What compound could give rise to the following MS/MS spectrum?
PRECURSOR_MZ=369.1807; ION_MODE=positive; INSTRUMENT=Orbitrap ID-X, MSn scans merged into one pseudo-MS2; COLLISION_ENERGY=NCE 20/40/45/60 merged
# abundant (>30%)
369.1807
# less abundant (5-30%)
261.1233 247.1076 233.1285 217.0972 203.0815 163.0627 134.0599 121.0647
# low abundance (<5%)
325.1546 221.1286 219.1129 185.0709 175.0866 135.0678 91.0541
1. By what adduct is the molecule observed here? [M+H]+
2. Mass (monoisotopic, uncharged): 368.1736
3. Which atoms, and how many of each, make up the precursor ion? C21H25N2O4+
4. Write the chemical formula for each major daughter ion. 261.1233 C14H17N2O3+; 247.1076 C13H15N2O3+; 233.1285 C13H17N2O2+; 163.0627 C9H9NO2+; 121.0647 C8H9O+
5. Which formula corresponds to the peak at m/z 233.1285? C13H17N2O2+
6. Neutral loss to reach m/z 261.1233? C7H8O
7. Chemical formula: C21H24N2O4
8. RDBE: 11
9. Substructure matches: amide; lactam; methoxy; benzene ring
10. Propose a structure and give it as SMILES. COc1cc(NC(=O)COc2cccc(C)c2)ccc1N1CCCCC1=O
